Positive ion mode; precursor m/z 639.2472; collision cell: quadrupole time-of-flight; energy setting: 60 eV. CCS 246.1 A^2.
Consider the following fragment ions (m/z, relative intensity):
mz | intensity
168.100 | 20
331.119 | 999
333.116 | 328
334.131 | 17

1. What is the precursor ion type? [2M+Na]+
2. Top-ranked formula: C16H21ClN2O2
3. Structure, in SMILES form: O=C(CCNC(=O)C1CCCC1)NCc1ccccc1Cl
